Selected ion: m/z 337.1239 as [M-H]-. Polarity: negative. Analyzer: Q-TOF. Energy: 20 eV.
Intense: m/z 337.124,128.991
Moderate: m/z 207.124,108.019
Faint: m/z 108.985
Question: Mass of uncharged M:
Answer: 338.1310
Question: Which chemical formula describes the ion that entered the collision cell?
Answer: C16H19ClFN4O-
Question: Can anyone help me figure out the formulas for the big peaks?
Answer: 207.124 C10H15N4O-, 128.991 C6H3ClF-, 108.019 C4H2N3O-
Question: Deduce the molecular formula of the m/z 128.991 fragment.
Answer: C6H3ClF-
Question: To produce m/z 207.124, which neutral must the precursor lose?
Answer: C6H4ClF
Question: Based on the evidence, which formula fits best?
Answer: C16H20ClFN4O
Question: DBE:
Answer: 8
Question: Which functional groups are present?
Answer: amide, tertiary amine, benzene ring, pyrazole, aryl fluoride, aryl chloride
Question: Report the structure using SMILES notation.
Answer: CCN(CC)CCn1cc(NC(=O)c2ccc(Cl)cc2F)cn1
